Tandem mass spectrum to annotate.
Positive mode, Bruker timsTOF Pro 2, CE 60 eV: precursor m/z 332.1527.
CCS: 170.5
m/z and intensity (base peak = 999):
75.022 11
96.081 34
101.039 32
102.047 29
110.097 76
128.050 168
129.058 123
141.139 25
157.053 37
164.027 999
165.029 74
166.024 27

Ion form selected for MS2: [M+H]+
Annotated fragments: 164.027 C9H7ClN+, 129.058 C9H7N+, 128.050 C9H6N+, 110.097 C7H12N+, 101.039 C8H5+, 96.081 C6H10N+
Based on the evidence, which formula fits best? C18H22ClN3O
Suggested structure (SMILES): CN1CC2CCCN(C(=O)Cc3c[nH]c4ccc(Cl)cc34)C2C1
Name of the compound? 1-[(4aS,7aS)-6-methyl-octahydro-1H-pyrrolo[3,4-b]pyridin-1-yl]-2-(5-chloro-1H-indol-3-yl)ethan-1-one
